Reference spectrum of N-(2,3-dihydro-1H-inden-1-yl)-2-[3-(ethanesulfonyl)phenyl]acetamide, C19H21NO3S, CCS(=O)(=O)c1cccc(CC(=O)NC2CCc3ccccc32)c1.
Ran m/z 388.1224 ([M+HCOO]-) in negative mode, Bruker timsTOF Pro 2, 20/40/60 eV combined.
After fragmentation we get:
• (90.0470 : 3) <C7H6->
• (93.0012 : 8) <C2H5O2S->
• (154.0094 : 42) <C7H6O2S->
• (183.0483 : 100) <C9H11O2S->
• (342.1165 : 56) <C19H20NO3S->
Collision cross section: 187.0
